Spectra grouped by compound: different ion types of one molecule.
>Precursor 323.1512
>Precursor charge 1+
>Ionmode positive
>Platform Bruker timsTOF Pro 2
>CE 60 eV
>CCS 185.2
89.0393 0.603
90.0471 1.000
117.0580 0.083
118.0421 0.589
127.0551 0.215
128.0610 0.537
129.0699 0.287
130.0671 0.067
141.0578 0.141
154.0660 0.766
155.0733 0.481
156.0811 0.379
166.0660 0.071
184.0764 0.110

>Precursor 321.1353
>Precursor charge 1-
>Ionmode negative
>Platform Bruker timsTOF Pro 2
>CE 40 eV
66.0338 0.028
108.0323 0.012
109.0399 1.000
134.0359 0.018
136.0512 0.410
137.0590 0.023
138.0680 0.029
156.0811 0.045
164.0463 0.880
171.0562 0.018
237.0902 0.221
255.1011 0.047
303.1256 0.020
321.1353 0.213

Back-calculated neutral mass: 322.1439 from 323.1512 as [M+H]+, 322.1426 from 321.1353 as [M-H]-.
{"formula": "C18H18N4O2", "fragments": "from the [M+H]+ precursor, 155.0733 C11H9N+; 154.0660 C11H8N+; 118.0421 C6H4N3+; 90.0471 C7H6+; 89.0393 C7H5+", "smiles": "Cc1cc(=O)[nH]c(CNC(=O)c2ccc(Cn3cccc3)cc2)n1"}
